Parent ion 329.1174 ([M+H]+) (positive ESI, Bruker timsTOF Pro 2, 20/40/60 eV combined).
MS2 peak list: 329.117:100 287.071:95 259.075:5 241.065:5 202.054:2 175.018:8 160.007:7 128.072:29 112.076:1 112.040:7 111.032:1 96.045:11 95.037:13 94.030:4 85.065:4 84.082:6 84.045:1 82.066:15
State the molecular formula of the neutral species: C14H20N2O5S
Q: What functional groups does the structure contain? carboxylic acid; sulfonamide; pyridine; pyrrolidine
In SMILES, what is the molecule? CC(C)Oc1cncc(S(=O)(=O)N2CCCC2(C)C(=O)O)c1
